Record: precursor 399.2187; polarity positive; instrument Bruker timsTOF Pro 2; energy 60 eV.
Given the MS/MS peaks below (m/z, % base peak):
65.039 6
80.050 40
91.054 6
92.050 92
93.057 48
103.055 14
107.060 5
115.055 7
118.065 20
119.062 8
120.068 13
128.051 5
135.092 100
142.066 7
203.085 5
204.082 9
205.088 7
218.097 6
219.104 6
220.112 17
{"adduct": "[M+H]+", "formula": "C25H26N4O", "groups": "urea; benzene ring; pyridine; indole", "smiles": "CCN(Cc1ccncc1)C(=O)NCC(c1ccccc1)c1c[nH]c2ccccc12"}
